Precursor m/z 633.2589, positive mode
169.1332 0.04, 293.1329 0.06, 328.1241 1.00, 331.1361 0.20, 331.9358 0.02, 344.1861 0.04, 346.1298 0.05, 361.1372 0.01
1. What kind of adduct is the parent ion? [2M+Na]+
2. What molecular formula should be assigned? C16H17F2N3O
3. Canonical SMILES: O=C(Cc1ccc(F)c(F)c1)N1CCCCC1c1cn[nH]c1
4. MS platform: Bruker timsTOF Pro 2
5. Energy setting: 40 eV
6. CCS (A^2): 279.6
